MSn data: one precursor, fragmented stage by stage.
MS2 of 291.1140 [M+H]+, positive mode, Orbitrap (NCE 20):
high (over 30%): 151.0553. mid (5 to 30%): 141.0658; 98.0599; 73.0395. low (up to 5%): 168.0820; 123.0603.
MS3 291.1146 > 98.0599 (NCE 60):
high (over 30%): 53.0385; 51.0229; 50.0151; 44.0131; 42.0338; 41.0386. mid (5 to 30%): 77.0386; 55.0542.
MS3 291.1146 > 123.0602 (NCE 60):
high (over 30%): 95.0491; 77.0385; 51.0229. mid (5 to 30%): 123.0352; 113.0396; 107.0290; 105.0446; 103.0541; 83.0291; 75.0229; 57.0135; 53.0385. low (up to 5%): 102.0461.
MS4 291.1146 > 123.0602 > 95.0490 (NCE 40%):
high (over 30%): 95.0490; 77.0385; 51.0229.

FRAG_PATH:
C15H16FN2O3+ -(C10H8FNO2)-> C5H8NO+
C15H16FN2O3+ -(C7H8N2O3)-> C8H8F+
Formula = C15H15FN2O3
Smiles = O=C(NCc1ccoc1)NC1CCOc2ccc(F)cc21
